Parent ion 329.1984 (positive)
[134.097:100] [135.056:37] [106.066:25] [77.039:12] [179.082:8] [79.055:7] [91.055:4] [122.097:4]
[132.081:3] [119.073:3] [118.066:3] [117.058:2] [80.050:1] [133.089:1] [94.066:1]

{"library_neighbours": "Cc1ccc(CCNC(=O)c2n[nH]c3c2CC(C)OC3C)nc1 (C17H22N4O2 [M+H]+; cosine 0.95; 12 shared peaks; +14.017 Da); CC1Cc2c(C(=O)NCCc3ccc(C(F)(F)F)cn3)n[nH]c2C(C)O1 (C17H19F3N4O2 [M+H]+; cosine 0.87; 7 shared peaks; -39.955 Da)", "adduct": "[M+H]+", "formula": "C18H24N4O2", "rdbe": "9", "smiles": "Cc1cnc(CCNC(=O)c2n[nH]c3c2CC(C)OC3C)c(C)c1", "name": "rac-(5R,7S)-N-[2-(3,5-dimethylpyridin-2-yl)ethyl]-5,7-dimethyl-1H,4H,5H,7H-pyrano[3,4-c]pyrazole-3-carboxamide", "instrument": "Bruker timsTOF Pro 2", "collision_energy": "60 eV"}
